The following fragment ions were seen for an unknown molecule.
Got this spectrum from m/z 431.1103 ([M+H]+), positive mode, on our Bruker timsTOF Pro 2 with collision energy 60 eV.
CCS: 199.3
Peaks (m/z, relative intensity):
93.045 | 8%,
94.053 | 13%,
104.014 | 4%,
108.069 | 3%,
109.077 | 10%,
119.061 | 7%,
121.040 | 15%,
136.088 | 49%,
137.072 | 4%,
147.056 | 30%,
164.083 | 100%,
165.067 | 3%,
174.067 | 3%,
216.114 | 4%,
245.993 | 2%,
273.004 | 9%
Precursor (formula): C18H19ClF3N4O3+. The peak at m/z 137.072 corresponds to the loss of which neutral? C11H10ClF3N2O2. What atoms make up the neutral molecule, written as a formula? C18H18ClF3N4O3. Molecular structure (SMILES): CC(C)C(=O)Nc1cc(C(=O)NCCOc2ncc(C(F)(F)F)cc2Cl)ccn1.
